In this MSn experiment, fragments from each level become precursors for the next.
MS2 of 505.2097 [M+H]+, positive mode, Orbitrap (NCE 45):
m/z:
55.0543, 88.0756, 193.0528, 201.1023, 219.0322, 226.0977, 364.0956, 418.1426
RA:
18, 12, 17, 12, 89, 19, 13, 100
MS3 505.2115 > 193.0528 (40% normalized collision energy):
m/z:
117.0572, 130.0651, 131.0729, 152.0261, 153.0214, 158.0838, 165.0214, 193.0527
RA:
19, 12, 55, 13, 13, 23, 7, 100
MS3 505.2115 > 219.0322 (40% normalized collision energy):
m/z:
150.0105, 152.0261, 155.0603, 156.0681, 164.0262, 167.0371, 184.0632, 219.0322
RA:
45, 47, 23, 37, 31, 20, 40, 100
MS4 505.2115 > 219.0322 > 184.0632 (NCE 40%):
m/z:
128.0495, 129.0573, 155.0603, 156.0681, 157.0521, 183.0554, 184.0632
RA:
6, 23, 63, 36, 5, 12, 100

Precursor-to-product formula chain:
C27H30ClN6O2+ -(C17H20N4O2)-> C10H10ClN2+
C27H30ClN6O2+ -(C16H22N4O)-> C11H8ClN2O+ -(Cl)-> C11H8N2O+
Q: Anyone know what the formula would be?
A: C27H29ClN6O2
Q: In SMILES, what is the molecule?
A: Cc1c(C(=O)Nc2ccc(N3CCC(N4CCOCC4)CC3)c(C#N)c2)cnn1-c1ccc(Cl)cc1
